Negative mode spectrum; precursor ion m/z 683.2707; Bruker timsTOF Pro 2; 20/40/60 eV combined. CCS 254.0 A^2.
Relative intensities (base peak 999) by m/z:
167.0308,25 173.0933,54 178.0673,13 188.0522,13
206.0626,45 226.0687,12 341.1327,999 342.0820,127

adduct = [2M-H]-
neutral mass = 342.1391
formula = C16H20F2N2O4
smiles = CN(CC(=O)O)C1CN(C(=O)CCc2cc(F)ccc2F)CC1O
